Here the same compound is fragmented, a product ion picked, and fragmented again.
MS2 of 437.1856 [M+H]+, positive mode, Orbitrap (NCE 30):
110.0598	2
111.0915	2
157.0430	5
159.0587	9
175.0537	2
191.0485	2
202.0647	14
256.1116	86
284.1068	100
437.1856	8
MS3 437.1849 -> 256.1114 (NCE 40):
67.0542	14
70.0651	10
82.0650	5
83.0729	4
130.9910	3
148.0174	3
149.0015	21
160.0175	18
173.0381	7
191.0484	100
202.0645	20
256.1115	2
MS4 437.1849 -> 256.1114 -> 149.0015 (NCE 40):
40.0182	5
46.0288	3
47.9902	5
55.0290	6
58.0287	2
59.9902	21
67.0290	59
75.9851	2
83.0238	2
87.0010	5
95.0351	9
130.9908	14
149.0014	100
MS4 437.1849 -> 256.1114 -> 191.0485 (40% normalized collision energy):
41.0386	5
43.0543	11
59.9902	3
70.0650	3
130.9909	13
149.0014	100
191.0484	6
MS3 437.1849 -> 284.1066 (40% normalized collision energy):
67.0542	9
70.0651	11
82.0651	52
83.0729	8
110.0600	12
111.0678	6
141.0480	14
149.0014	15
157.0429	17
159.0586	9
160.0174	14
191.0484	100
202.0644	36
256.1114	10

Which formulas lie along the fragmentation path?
C20H29N4O5S+ -(C9H11NO3)-> C11H18N3O2S+
C20H29N4O5S+ -(C8H11NO2)-> C12H18N3O3S+
Which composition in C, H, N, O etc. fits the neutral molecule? C20H28N4O5S. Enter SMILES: COc1cc(NC(=O)C2CCN(S(=O)(=O)c3cn(C(C)C)cn3)CC2)cc(OC)c1. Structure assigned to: N-(3,5-DIMETHOXYPHENYL)-1-{[1-(PROPAN-2-YL)-1H-IMIDAZOL-4-YL]SULFONYL}PIPERIDINE-4-CARBOXAMIDE.
